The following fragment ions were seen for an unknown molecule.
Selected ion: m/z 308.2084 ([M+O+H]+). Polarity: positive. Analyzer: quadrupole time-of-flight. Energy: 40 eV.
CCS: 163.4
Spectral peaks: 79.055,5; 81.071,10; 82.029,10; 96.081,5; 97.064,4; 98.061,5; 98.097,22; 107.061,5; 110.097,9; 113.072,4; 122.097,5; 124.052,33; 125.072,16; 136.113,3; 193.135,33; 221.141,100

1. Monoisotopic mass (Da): 291.2059
2. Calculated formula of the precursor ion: C15H26N5O2+
3. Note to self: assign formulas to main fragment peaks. 221.141 C11H17N4O+, 193.135 C11H17N2O+, 124.052 C5H6N3O+, 98.097 C6H12N+, 82.029 C4H4NO+
4. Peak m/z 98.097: C6H12N+
5. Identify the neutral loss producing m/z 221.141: C4H9NO
6. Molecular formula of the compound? C15H25N5O
7. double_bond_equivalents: 6
8. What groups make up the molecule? amide, tertiary amine, pyrrolidine
9. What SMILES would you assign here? Cn1nncc1CC(=O)N1CCCC(N2CCCC2)CC1
